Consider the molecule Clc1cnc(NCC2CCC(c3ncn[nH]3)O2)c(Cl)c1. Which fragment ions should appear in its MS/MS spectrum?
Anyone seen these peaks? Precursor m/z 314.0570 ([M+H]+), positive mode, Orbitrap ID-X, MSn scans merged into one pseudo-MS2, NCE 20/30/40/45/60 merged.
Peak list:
TALL, over 30%: m/z 134.0712 / 200.9981 / 314.0572
MEDIUM, 5 to 30%: m/z 98.0348 / 108.0555 / 152.0818 / 174.9825 / 245.0244
